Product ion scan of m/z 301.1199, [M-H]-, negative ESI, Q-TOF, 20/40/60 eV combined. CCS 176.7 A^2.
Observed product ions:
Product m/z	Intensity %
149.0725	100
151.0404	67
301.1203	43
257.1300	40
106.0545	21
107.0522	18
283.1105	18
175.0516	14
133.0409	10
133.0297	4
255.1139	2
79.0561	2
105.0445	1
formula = C16H18N2O4
smiles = CC(=O)Nc1ccc(NC(=O)C2CC=CCC2C(=O)O)cc1
name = 6-[(4-acetamidophenyl)carbamoyl]cyclohex-3-ene-1-carboxylic acid
